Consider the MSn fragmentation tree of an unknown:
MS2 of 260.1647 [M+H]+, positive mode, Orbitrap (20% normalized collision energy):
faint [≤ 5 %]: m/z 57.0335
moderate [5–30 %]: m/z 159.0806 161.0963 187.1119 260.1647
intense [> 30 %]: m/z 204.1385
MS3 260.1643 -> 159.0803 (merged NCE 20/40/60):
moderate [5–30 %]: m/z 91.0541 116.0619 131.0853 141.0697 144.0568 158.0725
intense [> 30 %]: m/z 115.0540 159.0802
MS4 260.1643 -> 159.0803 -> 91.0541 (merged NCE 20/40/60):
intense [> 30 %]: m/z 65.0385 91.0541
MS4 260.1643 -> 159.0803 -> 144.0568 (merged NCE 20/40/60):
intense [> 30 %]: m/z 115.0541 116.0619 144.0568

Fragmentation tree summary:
C16H22NO2+ -(C5H11NO)-> C11H11O+ -(C4H4O)-> C7H7+
C16H22NO2+ -(C5H11NO)-> C11H11O+ -(CH3)-> C10H8O+
{"formula": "C16H21NO2", "smiles": "C(CNC(=O)CC)C1CCc2ccc3c(c21)CCO3", "name": "Ramelteon"}
